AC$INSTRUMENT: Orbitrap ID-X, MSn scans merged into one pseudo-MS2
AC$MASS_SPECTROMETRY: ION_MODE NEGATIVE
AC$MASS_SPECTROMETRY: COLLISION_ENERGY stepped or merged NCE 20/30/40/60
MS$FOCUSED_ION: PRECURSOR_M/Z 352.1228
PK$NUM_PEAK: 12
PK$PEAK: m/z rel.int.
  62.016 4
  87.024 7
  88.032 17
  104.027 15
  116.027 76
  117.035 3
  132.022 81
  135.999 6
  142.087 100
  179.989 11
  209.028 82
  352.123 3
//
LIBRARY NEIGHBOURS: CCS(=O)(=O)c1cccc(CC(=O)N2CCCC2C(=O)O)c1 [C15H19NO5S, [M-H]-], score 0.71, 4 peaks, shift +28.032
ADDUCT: [M-H]-
FORMULA: C17H23NO5S
SMILES: CCS(=O)(=O)c1ccc(CC(=O)NC2(C(=O)O)CCCCC2)cc1
